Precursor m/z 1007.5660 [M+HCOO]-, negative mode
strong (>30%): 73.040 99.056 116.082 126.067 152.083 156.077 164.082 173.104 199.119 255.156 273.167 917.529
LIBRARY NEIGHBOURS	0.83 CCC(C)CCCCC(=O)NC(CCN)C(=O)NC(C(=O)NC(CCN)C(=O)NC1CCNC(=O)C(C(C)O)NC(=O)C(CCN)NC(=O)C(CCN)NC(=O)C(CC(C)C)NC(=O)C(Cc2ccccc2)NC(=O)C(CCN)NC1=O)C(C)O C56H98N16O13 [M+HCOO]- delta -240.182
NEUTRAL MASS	962.5661
FORMULA	C43H74N14O11
FRAGMENTS	917.529 C41H69N14O10-; 199.119 C8H15N4O2-; 164.082 C8H10N3O-; 99.056 C4H7N2O-
SMILES	C1CNC(=O)C(C(C)O)NC(=O)C(CCN)NC(=O)C(CCN)NC(=O)C(CC(C)C)NC(=O)C(Cc2ccccc2)NC(=O)C(CCN)NC(=O)C1NC(=O)C(CCN)NC(=O)C(N)C(C)O
NAME	PMBN
INSTRUMENT	Orbitrap ID-X
COLLISION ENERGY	merged NCE 15/20/60
